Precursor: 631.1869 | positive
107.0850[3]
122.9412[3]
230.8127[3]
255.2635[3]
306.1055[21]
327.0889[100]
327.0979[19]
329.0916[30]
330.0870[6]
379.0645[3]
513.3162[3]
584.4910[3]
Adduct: [2M+Na]+
Formula: C16H17ClN2O2
Smiles: C(=O)(CCc1ccco1)N1CCN(C)c2ccc(Cl)cc21
Name: 1-(7-chloro-4-methyl-1,2,3,4-tetrahydroquinoxalin-1-yl)-3-(furan-2-yl)propan-1-one
Instrument: Bruker timsTOF Pro 2
Collision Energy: 40 eV
Ccs: 223.3
